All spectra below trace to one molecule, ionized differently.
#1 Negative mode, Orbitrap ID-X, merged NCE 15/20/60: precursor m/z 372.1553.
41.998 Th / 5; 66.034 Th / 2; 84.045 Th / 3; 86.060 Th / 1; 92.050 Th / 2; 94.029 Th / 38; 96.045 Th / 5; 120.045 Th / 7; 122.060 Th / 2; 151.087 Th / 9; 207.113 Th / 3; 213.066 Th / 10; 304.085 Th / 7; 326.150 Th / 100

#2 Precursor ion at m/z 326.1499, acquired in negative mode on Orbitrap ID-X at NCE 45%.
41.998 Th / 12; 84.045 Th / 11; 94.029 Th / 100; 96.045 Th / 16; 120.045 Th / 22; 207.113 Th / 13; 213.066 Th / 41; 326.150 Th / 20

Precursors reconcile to 327.1571 from 372.1553 as [M+HCOO]-, 327.1572 from 326.1499 as [M-H]-.
FORMULA	C18H21N3O3
FRAGMENTS	from the [M+HCOO]- precursor, 326.150 C18H20N3O3-; 213.066 C12H9N2O2-; 151.087 C8H11N2O-; 120.045 C7H6NO-; 94.029 C5H4NO-
NAME	1-[2-(MORPHOLIN-4-YL)ETHYL]-6-OXO-N-PHENYL-1,6-DIHYDROPYRIDINE-3-CARBOXAMIDE
SMILES	O=C(Nc1ccccc1)c1ccc(=O)n(CCN2CCOCC2)c1
